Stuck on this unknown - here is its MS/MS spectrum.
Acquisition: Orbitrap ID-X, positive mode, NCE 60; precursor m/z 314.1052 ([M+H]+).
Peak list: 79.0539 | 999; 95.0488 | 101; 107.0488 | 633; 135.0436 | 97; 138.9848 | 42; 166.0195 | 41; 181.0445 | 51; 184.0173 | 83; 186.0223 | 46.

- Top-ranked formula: C14H19NO5S
- Predicted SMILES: COC(=O)COc1ccc(S(=O)(=O)NC2CCCC2)cc1
